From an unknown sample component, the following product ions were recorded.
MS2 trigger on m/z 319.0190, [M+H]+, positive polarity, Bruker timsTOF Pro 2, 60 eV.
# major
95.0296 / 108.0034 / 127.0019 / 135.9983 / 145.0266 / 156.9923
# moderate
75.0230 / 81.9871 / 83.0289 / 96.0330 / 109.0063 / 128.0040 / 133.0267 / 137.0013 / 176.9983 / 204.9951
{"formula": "C12H9F3N2OS2", "smiles": "Cc1cnc(NC(=O)c2ccc(SC(F)(F)F)cc2)s1"}
